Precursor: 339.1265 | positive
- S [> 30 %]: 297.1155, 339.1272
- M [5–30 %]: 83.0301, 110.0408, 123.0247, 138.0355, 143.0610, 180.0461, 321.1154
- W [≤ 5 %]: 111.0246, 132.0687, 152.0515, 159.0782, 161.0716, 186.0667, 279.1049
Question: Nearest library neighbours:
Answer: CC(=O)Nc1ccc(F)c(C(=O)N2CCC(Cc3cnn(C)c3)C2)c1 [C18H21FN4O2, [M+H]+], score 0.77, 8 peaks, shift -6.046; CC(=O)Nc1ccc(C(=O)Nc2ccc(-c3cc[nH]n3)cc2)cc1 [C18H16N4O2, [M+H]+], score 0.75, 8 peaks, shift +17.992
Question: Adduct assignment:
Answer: [M+H]+
Question: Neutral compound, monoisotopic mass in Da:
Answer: 338.1179
Question: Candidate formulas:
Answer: C10H22N6O3S2 (-0.8 ppm), C18H15FN4O2 (+3.9 ppm), C9H21ClF2N4O5 (+7.0 ppm); 72 CHNOPSFCl formulas within 10 ppm
Question: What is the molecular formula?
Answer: C18H15FN4O2
Question: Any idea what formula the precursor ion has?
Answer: C18H16FN4O2+
Question: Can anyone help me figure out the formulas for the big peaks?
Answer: 321.1154 C18H14FN4O+, 297.1155 C16H14FN4O+, 186.0667 C10H8N3O+, 180.0461 C9H7FNO2+, 138.0355 C7H5FNO+, 132.0687 C8H8N2+, 123.0247 C7H4FO+, 110.0408 C6H5FN+
Question: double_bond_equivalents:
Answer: 13
Question: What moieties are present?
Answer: amide; benzene ring; imidazole; aryl fluoride
Question: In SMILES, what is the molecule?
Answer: c1cc(NC(=O)c2cc(NC(C)=O)ccc2F)cc(-c2ncc[nH]2)c1
Question: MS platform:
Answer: Bruker timsTOF Pro 2
Question: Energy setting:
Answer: 20/40/60 eV combined
